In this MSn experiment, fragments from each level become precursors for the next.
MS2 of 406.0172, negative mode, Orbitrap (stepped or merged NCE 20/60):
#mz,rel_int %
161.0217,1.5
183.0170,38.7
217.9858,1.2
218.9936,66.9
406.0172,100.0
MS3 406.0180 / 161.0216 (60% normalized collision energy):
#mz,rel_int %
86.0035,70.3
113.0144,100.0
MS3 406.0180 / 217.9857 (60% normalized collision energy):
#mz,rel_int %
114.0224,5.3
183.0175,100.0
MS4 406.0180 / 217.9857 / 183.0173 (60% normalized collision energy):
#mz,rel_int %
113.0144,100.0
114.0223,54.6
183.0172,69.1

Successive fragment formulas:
C16H7ClF6N3O-, minus C8H5F3NO gives C8H2ClF3N2-, minus Cl gives C8H2F3N2-
Adduct	[M-H]-
Formula	C16H8ClF6N3O
Smiles	O=C(Nc1ccc(C(F)(F)F)cc1)c1cc(Cl)cc2[nH]c(C(F)(F)F)nc12
